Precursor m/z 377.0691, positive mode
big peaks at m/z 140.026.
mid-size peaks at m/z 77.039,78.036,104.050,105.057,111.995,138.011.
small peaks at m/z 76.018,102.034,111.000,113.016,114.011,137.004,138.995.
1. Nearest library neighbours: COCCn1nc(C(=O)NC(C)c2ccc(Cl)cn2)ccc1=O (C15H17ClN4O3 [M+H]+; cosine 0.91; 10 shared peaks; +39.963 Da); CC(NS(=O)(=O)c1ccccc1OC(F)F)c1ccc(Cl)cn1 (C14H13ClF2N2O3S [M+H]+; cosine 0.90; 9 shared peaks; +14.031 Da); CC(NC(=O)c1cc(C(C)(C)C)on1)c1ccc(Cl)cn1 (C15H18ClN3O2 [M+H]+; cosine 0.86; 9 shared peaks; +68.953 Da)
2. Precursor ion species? [M+H]+
3. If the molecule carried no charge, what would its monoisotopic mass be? 376.0606
4. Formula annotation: C16H14Cl2N6O
5. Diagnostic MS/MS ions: 77.039 = phenyl
6. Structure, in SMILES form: CC(NC(=O)Cn1nnc(-c2ccc(Cl)cc2)n1)c1ccc(Cl)cn1
7. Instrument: Bruker timsTOF Pro 2
8. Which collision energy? 60 eV
9. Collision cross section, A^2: 191.6
